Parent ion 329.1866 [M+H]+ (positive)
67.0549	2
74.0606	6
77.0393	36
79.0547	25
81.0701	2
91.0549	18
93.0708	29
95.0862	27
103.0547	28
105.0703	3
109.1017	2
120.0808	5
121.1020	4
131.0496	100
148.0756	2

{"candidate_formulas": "C13H30Cl2N4O (-1.0 ppm), C19H24N2O3 (+1.9 ppm), C12H29N2O6P (+9.1 ppm); 37 CHNOPSFCl formulas within 10 ppm", "formula": "C19H24N2O3", "fragments": "131.0496 C9H7O+, 103.0547 C8H7+, 95.0862 C7H11+, 93.0708 C7H9+, 91.0549 C7H7+, 79.0547 C6H7+, 77.0393 C6H5+, 74.0606 C3H8NO+", "smiles": "c1(CNC(=O)NC2CCOC3(CCCC3)C2)coc2ccccc12", "name": "3-[(1-benzofuran-3-yl)methyl]-1-{6-oxaspiro[4.5]decan-9-yl}urea", "instrument": "Bruker timsTOF Pro 2", "collision_energy": "60 eV", "ccs": "175.3"}
